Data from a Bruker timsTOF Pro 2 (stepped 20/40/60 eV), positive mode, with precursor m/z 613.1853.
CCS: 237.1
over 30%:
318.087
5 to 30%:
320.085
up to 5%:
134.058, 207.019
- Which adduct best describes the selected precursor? [2M+Na]+
- What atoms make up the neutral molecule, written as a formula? C15H18ClNO3
- Structure, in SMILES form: OC(=O)CC1CCCN1C(=O)c1cc(C)c(C)cc1Cl
- Name: 2-[1-(2-chloro-4,5-dimethylbenzoyl)pyrrolidin-2-yl]acetic acid
